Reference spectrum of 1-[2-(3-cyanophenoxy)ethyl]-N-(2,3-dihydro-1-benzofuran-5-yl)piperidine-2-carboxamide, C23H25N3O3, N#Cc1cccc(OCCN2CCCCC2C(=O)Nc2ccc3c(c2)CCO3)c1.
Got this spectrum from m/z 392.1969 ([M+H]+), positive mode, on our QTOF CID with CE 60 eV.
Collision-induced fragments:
83.073:100 229.134:43 111.104:25 96.081:19 82.065:14 110.096:11 146.060:10 201.103:10
